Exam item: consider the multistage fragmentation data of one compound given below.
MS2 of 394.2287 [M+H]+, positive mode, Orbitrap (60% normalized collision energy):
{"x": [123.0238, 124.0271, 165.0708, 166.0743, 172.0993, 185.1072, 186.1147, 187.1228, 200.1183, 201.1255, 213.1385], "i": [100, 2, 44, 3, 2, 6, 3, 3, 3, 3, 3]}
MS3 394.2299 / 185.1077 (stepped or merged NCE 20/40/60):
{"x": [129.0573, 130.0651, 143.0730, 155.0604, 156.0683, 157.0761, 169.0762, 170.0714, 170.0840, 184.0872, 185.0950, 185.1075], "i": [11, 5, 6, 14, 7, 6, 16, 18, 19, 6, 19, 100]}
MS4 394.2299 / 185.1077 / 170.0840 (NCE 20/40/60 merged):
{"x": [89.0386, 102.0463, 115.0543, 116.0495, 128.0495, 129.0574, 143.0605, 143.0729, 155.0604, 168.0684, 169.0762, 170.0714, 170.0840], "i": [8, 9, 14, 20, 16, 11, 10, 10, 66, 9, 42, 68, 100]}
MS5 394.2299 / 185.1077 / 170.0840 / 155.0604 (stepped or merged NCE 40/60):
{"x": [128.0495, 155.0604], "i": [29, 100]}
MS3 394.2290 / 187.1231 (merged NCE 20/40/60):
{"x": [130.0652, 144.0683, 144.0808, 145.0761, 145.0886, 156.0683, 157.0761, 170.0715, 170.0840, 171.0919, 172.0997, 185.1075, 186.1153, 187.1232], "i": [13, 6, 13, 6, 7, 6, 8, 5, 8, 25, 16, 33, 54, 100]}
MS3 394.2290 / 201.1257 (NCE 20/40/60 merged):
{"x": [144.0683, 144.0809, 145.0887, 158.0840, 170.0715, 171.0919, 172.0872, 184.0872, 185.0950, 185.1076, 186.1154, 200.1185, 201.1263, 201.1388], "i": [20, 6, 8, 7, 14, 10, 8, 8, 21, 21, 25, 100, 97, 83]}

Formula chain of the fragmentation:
C24H29FN3O+, minus C12H16FNO gives C12H13N2+, minus CH3 gives C11H10N2+, minus CH3 gives C10H7N2+
C24H29FN3O+, minus C12H14FNO gives C12H15N2+
C24H29FN3O+, minus C12H14FO gives C12H15N3+
Formula	C24H28FN3O
Class	Organic oxygen compounds > Organooxygen compounds > Carbonyl compounds
Name	lumateperone
Smiles	CN1CCN2c3c(cccc31)C1CN(CCCC(=O)c3ccc(F)cc3)CCC12
